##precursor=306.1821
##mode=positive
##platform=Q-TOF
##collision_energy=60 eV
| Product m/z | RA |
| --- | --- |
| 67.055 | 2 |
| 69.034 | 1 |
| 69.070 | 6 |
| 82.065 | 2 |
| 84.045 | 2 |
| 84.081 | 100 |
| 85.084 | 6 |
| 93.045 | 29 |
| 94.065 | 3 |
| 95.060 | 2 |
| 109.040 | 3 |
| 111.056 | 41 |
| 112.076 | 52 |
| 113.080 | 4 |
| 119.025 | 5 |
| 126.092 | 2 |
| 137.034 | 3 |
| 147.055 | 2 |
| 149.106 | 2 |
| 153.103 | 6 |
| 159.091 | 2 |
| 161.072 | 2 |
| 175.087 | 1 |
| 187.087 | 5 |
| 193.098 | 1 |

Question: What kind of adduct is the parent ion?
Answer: [M+H]+
Question: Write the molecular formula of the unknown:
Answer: C16H23N3O3
Question: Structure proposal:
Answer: CCCn1cc(NC(=O)C2CCCN(C(C)=O)C2)ccc1=O
